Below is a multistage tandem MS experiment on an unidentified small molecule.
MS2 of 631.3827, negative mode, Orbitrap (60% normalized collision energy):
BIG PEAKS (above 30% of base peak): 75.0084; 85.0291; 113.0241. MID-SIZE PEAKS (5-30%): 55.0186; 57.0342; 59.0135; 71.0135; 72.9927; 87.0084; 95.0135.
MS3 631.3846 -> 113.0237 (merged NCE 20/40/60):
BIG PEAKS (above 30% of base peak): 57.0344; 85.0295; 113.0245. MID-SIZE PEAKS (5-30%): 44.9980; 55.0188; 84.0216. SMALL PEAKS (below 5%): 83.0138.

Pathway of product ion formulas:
C36H55O9- -(C31H50O6)-> C5H5O3-
Ionized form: [M-H]-. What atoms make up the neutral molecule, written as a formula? C36H56O9. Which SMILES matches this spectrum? CC1(C)CCC2(C(=O)O)CCC3(C)C(=CCC4C5(C)CCC(OC6OC(C(=O)O)C(O)C(O)C6O)C(C)(C)C5CCC43C)C2C1. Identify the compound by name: Calenduloside E. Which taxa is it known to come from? Hedera taurica, Aralia elata and 12 more.
